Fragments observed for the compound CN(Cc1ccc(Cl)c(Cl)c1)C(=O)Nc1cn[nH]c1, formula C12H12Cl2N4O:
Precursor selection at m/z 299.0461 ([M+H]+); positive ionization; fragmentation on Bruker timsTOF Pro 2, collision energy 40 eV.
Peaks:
110.0354 [100%] [C4H4N3O+] 158.9767 [68%] [C7H5Cl2+] 82.0399 [7%] [C3H4N3+] 123.0000 [4%] [C7H4Cl+]
Collision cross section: 174.6
